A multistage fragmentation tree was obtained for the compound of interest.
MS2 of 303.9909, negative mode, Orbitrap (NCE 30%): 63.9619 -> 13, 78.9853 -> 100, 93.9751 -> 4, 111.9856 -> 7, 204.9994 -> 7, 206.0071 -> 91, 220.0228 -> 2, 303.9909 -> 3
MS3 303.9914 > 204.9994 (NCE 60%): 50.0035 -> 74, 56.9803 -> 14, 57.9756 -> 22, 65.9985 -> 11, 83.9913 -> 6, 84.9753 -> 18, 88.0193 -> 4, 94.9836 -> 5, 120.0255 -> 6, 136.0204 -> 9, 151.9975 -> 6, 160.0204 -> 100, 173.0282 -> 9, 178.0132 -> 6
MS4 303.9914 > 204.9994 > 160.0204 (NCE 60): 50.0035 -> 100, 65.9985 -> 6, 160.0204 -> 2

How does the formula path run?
C11H8F2NO3S2- -(CH4FO2S)-> C10H4FNOS- -(CHS)-> C9H3FNO-
Q: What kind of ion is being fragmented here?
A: [M-H]-
Q: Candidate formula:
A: C11H9F2NO3S2
Q: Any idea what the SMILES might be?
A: CS(=O)(=O)Nc1sccc1Oc1ccc(F)cc1F
